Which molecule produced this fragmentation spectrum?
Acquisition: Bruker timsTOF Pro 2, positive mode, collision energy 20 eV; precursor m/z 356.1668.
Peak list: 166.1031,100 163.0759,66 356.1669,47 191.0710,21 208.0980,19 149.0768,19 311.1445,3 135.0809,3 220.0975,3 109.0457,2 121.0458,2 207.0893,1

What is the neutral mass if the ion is [M+H]+? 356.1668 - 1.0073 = 355.1595 Da.
Mass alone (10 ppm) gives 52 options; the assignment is C21H22FNO3, error +3.2 ppm, RDBE 11.
Main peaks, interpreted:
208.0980 C11H14NO3+, loss of C10H9F
191.0710 C11H11O3+, loss of C10H12FN
166.1031 C10H13FN+, loss of C11H10O3
163.0759 C10H11O2+, loss of C11H12FNO
149.0768 C10H10F+, loss of C11H13NO3
Rough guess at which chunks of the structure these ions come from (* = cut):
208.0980 *NC(=O)C1COc2ccc(OC)cc2C1
191.0710 *C(=O)C1COc2ccc(OC)cc2C1
166.1031 *NCC1(c2ccc(F)cc2)CC1
163.0759 *C1COc2ccc(OC)cc2C1
The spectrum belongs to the C21H22FNO3 compound COc1ccc2c(c1)CC(C(=O)NCC1(c3ccc(F)cc3)CC1)CO2.
